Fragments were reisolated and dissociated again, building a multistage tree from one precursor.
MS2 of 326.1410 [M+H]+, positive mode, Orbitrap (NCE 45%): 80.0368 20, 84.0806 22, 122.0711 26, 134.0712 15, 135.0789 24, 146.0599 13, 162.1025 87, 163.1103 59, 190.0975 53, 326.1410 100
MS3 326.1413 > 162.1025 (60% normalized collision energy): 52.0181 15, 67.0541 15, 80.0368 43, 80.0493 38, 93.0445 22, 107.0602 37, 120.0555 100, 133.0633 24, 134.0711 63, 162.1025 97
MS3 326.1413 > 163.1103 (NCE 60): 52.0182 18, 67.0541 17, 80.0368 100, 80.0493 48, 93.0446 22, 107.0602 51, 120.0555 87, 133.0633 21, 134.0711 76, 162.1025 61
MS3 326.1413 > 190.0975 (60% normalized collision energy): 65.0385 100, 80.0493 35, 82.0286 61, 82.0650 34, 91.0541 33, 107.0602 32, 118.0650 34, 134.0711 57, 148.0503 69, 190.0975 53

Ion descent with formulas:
C17H17FN5O+ -(C8H5FN2O)-> C9H12N3+
C17H17FN5O+ -(C8H4FN2O)-> C9H13N3+
1. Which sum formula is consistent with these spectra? C17H16FN5O
2. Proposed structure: Fc1ccccc1-c1noc(-c2cncnc2N2CCCCC2)n1
